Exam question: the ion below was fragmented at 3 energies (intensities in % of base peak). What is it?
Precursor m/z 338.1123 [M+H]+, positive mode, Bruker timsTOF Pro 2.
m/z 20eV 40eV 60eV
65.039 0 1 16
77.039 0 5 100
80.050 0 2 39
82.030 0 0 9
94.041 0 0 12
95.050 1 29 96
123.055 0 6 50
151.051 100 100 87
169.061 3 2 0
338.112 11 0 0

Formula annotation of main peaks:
151.051 C7H7N2O2+, 123.055 C6H7N2O+
Formula:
C16H14F3N3O2
State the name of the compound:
5,6-dimethyl-4-(5,6,7-trifluoro-1,2,3,4-tetrahydroquinoline-1-carbonyl)-2,3-dihydropyridazin-3-one
Proposed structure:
Cc1n[nH]c(=O)c(C(=O)N2CCCc3c2cc(F)c(F)c3F)c1C
